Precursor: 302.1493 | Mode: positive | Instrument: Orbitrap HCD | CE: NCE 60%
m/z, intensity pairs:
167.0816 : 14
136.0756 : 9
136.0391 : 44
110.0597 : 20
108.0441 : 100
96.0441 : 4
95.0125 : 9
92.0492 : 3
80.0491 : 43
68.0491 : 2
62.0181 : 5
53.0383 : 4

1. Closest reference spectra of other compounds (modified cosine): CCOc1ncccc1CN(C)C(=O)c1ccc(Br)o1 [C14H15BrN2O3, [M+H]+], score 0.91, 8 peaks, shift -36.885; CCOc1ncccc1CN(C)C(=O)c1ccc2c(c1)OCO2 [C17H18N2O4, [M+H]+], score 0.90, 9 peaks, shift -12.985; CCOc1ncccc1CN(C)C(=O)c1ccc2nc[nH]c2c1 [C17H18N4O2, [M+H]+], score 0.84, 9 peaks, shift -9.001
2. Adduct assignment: [M+H]+
3. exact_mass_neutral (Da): 301.1426
4. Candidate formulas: C12H23F3NO2P (+0.6 ppm), C10H20N7O2P (+1.4 ppm), C16H19N3O3 (-2.1 ppm), C9H25ClN5O2P (-4.7 ppm); 14 CHNOPSFCl formulas within 5 ppm
5. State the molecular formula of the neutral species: C16H19N3O3
6. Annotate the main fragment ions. 136.0391 C7H6NO2+, 108.0441 C6H6NO+, 80.0491 C5H6N+
7. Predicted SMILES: CCOc1ncccc1CN(C)C(=O)c1ccc(OC)nc1
8. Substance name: N-[(2-ETHOXYPYRIDIN-3-YL)METHYL]-6-METHOXY-N-METHYLPYRIDINE-3-CARBOXAMIDE
